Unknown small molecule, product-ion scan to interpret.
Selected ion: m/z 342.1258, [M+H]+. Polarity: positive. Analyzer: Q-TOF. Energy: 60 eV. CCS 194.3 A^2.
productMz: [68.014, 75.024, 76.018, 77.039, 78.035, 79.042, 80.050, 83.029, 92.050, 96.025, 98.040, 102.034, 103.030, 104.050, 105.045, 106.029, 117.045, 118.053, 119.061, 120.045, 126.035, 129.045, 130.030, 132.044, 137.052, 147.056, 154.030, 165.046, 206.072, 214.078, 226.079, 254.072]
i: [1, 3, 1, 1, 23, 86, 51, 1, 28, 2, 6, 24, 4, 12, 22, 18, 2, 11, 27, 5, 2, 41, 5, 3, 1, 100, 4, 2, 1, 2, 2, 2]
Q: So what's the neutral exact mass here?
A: 341.1176
Q: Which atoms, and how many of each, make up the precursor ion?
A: C18H17FN3O3+
Q: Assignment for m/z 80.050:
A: C5H6N+
Q: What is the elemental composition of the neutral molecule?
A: C18H16FN3O3
Q: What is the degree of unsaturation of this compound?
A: 12
Q: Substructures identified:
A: amide, benzene ring, pyridine, aryl fluoride
Q: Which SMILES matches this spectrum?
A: CC(C)Oc1ccc(F)cc1NC(=O)c1cc(-c2cccnc2)on1
